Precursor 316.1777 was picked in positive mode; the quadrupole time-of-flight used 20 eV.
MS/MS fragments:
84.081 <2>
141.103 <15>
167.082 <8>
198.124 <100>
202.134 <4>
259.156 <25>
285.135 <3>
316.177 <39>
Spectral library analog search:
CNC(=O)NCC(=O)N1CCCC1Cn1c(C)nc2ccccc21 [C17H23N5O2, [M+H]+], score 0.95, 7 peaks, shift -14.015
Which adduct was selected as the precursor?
[M+H]+
Formula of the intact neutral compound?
C16H21N5O2
IHD?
9
Substructure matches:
amide, urea, benzene ring, pyrrolidine, imidazole
In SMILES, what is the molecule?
CNC(=O)NCC(=O)N1CCCC1Cn1cnc2ccccc21
Molecule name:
1-(2-{2-[(1H-1,3-benzodiazol-1-yl)methyl]pyrrolidin-1-yl}-2-oxoethyl)-3-methylurea
